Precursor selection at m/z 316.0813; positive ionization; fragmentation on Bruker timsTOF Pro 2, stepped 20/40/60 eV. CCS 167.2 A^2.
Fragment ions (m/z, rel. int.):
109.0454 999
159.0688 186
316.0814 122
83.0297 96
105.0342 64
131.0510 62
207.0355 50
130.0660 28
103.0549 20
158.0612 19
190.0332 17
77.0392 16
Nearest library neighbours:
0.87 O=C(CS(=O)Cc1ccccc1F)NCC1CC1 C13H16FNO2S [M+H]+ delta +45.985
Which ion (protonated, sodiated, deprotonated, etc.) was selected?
[M+H]+
Formula:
C17H14FNO2S
Assign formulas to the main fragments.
207.0355 C10H9NO2S+, 109.0454 C7H6F+
Which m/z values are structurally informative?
109.0454 = fluorobenzyl
Structure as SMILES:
O=S(Cc1cccc(F)c1)Cc1cc(-c2ccccc2)on1
